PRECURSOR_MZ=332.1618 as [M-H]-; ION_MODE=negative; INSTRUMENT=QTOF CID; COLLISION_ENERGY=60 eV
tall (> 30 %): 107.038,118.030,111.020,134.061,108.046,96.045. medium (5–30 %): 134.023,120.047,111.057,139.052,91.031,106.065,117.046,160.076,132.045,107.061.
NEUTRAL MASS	333.1689
PRECURSOR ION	C17H22N3O4-
FRAGMENTS	118.030 C7H4NO-; 111.020 C4H3N2O2-; 107.038 C6H5NO-
FORMULA	C17H23N3O4
RDBE	8
GROUPS	carboxylic acid, amide, methoxy, secondary amine, aniline nitrogen, benzene ring, piperazine
NAME	(2S,5R)-5-[4-(2-methoxyphenyl)piperazine-1-carbonyl]pyrrolidine-2-carboxylic acid
SMILES	C1CN(c2ccccc2OC)CCN1C(=O)C1CCC(C(=O)O)N1
